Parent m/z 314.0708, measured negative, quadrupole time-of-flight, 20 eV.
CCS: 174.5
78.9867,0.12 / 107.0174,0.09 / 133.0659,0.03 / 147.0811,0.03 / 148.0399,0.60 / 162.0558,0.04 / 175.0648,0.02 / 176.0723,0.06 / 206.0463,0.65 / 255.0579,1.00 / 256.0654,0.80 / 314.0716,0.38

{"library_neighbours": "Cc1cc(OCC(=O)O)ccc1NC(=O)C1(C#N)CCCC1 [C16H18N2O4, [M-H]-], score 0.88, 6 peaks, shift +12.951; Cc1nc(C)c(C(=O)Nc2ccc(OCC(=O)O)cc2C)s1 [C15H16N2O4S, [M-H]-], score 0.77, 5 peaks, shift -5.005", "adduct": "[M-H]-", "formula": "C13H17NO6S", "smiles": "Cc1cc(OCC(=O)O)ccc1NC(=O)C(C)S(C)(=O)=O", "name": "2-[4-(2-methanesulfonylpropanamido)-3-methylphenoxy]acetic acid"}
